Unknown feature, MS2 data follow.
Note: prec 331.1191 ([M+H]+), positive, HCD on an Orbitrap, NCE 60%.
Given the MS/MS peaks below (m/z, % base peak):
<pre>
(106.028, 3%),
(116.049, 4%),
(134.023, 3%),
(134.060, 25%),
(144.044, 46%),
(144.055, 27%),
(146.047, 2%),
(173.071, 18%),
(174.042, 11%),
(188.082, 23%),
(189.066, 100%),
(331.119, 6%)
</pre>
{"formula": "C19H14N4O2", "smiles": "CCc1nc2cc(-c3noc(-c4cccc5[nH]ccc45)n3)ccc2o1"}
